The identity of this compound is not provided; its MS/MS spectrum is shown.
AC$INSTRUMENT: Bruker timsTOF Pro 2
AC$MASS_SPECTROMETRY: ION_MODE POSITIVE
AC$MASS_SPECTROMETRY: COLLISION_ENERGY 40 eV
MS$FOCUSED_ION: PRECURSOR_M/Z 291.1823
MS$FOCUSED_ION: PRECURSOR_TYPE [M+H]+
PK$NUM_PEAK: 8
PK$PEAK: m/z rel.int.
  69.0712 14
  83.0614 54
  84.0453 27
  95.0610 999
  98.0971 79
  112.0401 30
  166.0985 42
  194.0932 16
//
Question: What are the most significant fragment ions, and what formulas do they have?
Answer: 166.0985 C8H12N3O+; 98.0971 C6H12N+; 95.0610 C5H7N2+; 83.0614 C4H7N2+
Question: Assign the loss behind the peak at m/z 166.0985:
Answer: C7H11NO
Question: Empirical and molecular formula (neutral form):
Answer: C15H22N4O2
Question: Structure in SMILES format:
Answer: Cn1nccc1CNC(=O)C1CC(=O)N(C2CCCC2)C1
